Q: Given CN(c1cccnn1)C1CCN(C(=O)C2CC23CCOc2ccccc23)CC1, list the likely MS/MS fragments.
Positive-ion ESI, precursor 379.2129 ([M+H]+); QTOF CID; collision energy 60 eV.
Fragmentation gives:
(110.072, 53) [C5H8N3+],(115.055, 64) [C9H7+],(131.086, 43) [C10H11+],(141.071, 100) [C11H9+],(144.058, 78) [C8H6N3+],(159.082, 45) [C11H11O+],(169.066, 55) [C12H9O+],(187.076, 44) [C12H11O2+]
CCS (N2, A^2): 184.4
